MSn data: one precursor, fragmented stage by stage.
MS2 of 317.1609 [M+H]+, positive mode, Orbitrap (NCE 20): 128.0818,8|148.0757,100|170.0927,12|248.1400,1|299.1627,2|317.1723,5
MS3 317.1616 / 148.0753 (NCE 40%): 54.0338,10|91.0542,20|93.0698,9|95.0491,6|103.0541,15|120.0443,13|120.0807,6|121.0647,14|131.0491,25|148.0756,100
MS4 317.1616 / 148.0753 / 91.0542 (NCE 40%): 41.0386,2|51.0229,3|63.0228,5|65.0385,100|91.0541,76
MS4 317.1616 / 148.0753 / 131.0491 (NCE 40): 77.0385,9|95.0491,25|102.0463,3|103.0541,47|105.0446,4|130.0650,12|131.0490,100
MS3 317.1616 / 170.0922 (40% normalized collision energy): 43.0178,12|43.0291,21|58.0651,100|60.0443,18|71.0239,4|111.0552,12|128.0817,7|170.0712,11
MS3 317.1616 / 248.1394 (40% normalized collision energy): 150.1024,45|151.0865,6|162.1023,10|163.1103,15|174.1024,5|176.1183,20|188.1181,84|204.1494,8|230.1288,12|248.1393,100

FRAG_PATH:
C16H21N4O3+, minus C7H11N3O2 gives C9H10NO+, minus C2H3NO gives C7H7+
C16H21N4O3+, minus C7H11N3O2 gives C9H10NO+, minus H3N gives C9H7O+
C16H21N4O3+, minus C9H9NO gives C7H12N3O2+
C16H21N4O3+, minus C3H3NO gives C13H18N3O2+
FORMULA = C16H20N4O3
SMILES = CC(=O)NC(C)(C)c1noc(C2NCCOc3ccccc32)n1
